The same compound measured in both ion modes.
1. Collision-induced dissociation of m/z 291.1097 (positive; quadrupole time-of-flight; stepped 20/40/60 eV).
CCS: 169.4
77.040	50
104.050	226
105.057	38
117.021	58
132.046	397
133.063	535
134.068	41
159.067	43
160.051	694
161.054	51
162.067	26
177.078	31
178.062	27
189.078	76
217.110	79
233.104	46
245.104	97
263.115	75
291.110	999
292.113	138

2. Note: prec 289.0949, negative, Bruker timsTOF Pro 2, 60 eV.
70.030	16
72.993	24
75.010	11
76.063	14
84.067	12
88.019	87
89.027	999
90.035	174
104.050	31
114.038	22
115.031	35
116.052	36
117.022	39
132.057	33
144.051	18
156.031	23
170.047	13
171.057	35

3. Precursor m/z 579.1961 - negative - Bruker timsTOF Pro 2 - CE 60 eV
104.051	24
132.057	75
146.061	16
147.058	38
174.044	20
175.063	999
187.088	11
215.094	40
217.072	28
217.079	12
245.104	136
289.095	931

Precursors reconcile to 290.1024 from 291.1097 as [M+H]+; 290.1022 from 289.0949 as [M-H]-; 290.1017 from 579.1961 as [2M-H]-.
1. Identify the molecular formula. C13H14N4O4
2. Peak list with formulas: from the [M-H]- precursor, 132.057 C7H6N3-; 115.031 C7H3N2-
3. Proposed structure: Cn1nnc2cc(C(=O)NC3CCOC3C(=O)O)ccc21
